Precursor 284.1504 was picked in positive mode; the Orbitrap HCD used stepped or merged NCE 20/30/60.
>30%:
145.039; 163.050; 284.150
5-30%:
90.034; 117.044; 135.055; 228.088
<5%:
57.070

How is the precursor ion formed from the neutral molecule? [M+H]+
What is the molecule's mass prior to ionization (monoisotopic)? 283.1433
Determine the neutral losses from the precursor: C4H8 (butene) to 228.088
Notable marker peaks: 57.070 = butyl cation
Formula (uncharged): C15H17N5O
Which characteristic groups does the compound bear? amide; pyridine; imidazole; pyrazole
In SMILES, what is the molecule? CC(C)Cn1cc(NC(=O)c2ncn3ccccc23)cn1
